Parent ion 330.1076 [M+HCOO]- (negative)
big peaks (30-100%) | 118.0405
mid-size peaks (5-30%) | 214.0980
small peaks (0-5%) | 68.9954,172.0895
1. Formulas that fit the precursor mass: C13H14F3N3O (+1.8 ppm), C9H16N7O2P (-3.2 ppm), C11H19N5S2 (+4.2 ppm), C10H15N5O5 (+7.3 ppm), C13H20ClN3S (+9.6 ppm); 28 CHNOPSFCl formulas within 10 ppm
2. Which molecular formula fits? C13H14F3N3O
3. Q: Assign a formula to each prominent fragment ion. 214.0980 C12H12N3O-, 118.0405 C6H4N3-
4. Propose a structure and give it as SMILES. N#Cc1cnccc1N1CCCC(O)(C(F)(F)F)CC1
5. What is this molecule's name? 4-[4-hydroxy-4-(trifluoromethyl)azepan-1-yl]pyridine-3-carbonitrile
6. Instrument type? Bruker timsTOF Pro 2
7. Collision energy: 40 eV
8. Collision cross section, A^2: 177.8
